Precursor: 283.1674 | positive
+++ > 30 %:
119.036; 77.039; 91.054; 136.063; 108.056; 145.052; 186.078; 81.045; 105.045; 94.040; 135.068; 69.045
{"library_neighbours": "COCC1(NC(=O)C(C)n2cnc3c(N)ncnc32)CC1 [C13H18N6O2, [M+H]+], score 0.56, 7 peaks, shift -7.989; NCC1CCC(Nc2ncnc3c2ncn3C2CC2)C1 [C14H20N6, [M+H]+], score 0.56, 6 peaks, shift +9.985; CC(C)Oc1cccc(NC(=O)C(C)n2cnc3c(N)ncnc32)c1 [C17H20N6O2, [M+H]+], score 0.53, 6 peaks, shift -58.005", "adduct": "[M+H]+", "neutral_mass": "282.1593", "candidate_formulas": "C15H18N6 (+2.9 ppm), C14H22N2O4 (+7.7 ppm), C12H24F2N2OS (+8.4 ppm), C14H25F3S (-9.9 ppm); 19 CHNOPSFCl formulas within 10 ppm", "formula": "C15H18N6", "precursor_ion": "C15H19N6+", "fragments": "186.078 C9H8N5+; 145.052 C7H5N4+; 135.068 C6H7N4+; 119.036 C5H3N4+; 94.040 C4H4N3+; 91.054 C7H7+; 77.039 C6H5+; 69.045 C3H5N2+", "groups": "pyrrolidine; pyrazole; pyrimidine", "smiles": "n1cnc(N2CC3CC=CCC3C2)c(N)c1-n1cccn1", "instrument": "Bruker timsTOF Pro 2", "collision_energy": "60 eV", "ccs": "165.1"}
